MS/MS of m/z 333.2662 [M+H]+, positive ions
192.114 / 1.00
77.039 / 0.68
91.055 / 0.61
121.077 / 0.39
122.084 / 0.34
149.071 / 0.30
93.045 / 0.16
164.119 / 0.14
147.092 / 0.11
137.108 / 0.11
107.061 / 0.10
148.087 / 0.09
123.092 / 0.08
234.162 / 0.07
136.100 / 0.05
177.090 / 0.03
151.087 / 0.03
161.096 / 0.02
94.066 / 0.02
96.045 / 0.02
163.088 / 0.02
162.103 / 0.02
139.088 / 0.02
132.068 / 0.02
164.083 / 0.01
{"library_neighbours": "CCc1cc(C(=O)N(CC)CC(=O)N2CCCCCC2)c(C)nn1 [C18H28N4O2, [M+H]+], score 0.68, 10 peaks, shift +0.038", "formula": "C19H32N4O", "fragments": "192.114 C10H14N3O+; 122.084 C7H10N2+; 121.077 C7H9N2+", "smiles": "CCCN(CCN1CCCCCC1)C(=O)c1cc(CC)nnc1C", "instrument": "Bruker timsTOF Pro 2", "collision_energy": "60 eV", "ccs": "188.1"}
